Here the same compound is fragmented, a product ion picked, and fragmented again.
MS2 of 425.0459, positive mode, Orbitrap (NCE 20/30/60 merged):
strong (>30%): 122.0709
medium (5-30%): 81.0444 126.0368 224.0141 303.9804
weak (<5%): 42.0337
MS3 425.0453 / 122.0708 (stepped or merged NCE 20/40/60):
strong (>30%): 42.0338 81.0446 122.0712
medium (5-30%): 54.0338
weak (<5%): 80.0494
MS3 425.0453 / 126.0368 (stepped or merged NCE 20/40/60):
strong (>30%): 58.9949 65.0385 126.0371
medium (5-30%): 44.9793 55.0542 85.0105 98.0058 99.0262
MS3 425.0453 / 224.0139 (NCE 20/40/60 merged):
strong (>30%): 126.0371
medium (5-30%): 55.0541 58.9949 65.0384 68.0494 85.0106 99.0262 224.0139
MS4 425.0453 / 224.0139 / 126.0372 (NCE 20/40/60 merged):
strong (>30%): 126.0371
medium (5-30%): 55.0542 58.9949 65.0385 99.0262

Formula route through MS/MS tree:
C12H19N4O7P2S+, minus C6H11NO7P2S gives C6H8N3+
C12H19N4O7P2S+, minus C6H11N3O7P2 gives C6H8NS+
{"adduct": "[M]+", "formula": "C12H19N4O7P2S+", "class": "Organoheterocyclic compounds > Diazines > Pyrimidines and pyrimidine derivatives", "np_class": "Alkaloids > Nicotinic acid alkaloids", "smiles": "Cc1ncc(C[n+]2csc(CCOP(=O)(O)OP(=O)(O)O)c2C)c(N)n1", "name": "thiamine diphosphate"}
